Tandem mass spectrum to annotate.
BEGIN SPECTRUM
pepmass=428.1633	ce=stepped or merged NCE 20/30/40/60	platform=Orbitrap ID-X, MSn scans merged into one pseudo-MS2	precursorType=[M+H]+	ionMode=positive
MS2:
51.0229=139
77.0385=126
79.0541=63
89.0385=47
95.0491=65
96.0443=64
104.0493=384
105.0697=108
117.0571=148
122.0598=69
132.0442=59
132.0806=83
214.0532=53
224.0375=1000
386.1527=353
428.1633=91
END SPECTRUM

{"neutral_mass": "427.1566", "diagnostic_ions": "77.0385 = phenyl", "formula": "C22H25N3O4S", "rdbe": "12", "smiles": "CC(=O)c1ccc(N2CCN(C(=O)c3cccc(N4CCCS4(=O)=O)c3)CC2)cc1"}
